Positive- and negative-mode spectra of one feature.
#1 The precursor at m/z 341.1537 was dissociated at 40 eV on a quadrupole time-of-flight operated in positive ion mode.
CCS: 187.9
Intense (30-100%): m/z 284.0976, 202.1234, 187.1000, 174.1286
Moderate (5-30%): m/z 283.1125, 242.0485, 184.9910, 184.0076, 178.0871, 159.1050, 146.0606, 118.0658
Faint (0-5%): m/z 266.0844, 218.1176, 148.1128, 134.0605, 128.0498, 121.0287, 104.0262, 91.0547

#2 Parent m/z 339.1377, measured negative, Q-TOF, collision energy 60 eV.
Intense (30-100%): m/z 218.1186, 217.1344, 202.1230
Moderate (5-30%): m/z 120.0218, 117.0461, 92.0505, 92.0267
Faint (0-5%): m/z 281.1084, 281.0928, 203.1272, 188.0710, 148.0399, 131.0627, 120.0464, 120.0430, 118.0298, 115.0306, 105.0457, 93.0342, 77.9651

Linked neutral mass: 340.1464 from 341.1537 as [M+H]+, 340.1450 from 339.1377 as [M-H]-
FORMULA: C16H24N2O4S
FRAGMENTS: from the [M+H]+ precursor, 284.0976 C13H18NO4S+; 202.1234 C13H16NO+; 187.1000 C12H13NO+; 184.0076 C7H6NO3S+; 174.1286 C12H16N+
SMILES: S(=O)(=O)(NC(C)CO)c1ccc(C(=O)N2CCC(C)(C)C2)cc1
NAME: 4-(3,3-dimethylpyrrolidine-1-carbonyl)-N-(1-hydroxypropan-2-yl)benzene-1-sulfonamide
